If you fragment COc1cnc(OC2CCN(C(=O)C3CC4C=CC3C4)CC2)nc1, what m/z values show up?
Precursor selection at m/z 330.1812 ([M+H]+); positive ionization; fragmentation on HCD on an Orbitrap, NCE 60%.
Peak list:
INTENSE (>30%): m/z 84.0803	127.0498
MODERATE (5-30%): m/z 138.0909	93.0695	55.0176	56.0492	55.0539	84.0441
